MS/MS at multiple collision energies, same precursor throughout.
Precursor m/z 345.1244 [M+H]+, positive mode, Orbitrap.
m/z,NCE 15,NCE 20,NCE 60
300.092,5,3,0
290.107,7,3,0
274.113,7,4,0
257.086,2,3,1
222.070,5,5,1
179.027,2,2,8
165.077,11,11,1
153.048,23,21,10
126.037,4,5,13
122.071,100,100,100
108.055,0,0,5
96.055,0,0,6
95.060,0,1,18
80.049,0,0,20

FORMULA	C14H16N8OS
SMILES	c1(NCCNC(=O)c2c(-n3cnnn3)sc(C)c2C)ncccn1
